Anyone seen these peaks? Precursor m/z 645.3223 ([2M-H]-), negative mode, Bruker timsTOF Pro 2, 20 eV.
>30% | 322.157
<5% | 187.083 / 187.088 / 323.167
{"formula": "C19H21N3O2", "rdbe": "11", "smiles": "CCn1cc(C(=O)NCc2c(C)cc(C)[nH]c2=O)c2ccccc21"}
